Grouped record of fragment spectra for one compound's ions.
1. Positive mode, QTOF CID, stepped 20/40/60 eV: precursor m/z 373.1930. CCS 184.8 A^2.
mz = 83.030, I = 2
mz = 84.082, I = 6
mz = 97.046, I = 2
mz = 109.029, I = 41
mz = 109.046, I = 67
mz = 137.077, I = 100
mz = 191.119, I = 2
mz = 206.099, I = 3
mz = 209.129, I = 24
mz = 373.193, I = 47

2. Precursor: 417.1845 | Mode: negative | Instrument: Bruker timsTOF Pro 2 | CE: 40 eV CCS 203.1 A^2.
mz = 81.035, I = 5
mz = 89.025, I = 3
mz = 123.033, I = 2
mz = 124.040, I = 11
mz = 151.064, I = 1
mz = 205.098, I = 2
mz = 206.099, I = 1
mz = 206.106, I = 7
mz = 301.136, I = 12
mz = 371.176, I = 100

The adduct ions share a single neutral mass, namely 372.1857 from 373.1930 as [M+H]+, 372.1863 from 417.1845 as [M+HCOO]-.
Q: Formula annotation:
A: C21H25FN2O3
Q: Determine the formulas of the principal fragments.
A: from the [M+HCOO]- precursor, 371.176 C21H24FN2O3-, 301.136 C17H18FN2O2-, 206.106 C11H14N2O2-, 124.040 C6H6NO2-, 81.035 C5H5O-
Q: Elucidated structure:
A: Cc1occc1C(=O)NC1CCN(C(=O)C(C)(C)c2cccc(F)c2)CC1
